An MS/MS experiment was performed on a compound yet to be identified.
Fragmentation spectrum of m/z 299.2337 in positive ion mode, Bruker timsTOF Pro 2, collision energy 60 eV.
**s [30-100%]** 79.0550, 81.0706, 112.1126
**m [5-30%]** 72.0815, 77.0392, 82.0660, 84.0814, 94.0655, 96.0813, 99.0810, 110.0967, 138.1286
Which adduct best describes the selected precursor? [M+H]+. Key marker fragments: 84.0814 = tetrahydropyridinium (piperidine type). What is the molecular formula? C16H30N2O3. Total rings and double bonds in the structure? 3. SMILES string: O=C(C(C)OCC1CCCCO1)N1CCCC(C(C)N)C1.
